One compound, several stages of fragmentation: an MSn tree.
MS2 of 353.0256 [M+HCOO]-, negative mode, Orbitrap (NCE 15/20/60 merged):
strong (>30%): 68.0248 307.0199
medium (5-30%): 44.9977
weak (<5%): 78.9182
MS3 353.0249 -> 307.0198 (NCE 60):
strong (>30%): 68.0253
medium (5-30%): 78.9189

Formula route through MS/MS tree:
C13H14BrN4O3- -(CH2O2)-> C12H12BrN4O-
Question: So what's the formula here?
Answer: C12H13BrN4O
Question: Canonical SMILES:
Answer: c1ccc(C(=O)NCC(C)n2cncn2)cc1Br
